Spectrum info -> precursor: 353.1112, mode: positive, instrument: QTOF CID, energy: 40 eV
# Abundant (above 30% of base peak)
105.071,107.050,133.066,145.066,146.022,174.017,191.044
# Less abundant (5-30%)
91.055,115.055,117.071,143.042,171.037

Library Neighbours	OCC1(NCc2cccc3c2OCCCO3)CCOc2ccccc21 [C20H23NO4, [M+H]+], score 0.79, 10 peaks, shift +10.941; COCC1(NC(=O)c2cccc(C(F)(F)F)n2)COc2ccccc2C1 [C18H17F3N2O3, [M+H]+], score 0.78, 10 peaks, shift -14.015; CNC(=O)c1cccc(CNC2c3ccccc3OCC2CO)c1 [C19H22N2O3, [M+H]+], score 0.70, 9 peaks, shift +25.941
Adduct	[M+H]+
Formula	C17H15F3N2O3
Groups	amide; alcohol; benzene ring; pyridine; trifluoromethyl
Smiles	O=C(NC1(CO)COc2ccccc2C1)c1ccc(C(F)(F)F)nc1
